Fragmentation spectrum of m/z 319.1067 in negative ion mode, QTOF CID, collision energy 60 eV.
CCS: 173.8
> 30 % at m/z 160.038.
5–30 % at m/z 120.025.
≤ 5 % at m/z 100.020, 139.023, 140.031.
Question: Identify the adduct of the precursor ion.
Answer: [M-H]-
Question: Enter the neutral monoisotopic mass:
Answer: 320.1136
Question: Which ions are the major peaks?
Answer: 160.038 C7H5F3N-, 140.031 C7H4F2N-, 120.025 C7H3FN-, 100.020 C7H2N-
Question: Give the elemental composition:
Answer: C17H15F3N2O
Question: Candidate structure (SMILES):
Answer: O=C(Nc1cccc(C(F)(F)F)c1)C1Cc2ccccc2CN1
